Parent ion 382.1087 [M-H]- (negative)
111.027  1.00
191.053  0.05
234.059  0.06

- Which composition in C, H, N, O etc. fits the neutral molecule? C21H18FNO5
- Which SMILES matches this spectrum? O=C(NCC(C(=O)O)c1ccccc1)c1ccc(COc2ccc(F)cc2)o1
- Which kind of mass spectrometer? Bruker timsTOF Pro 2
- Which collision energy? 40 eV
- CCS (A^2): 189.8
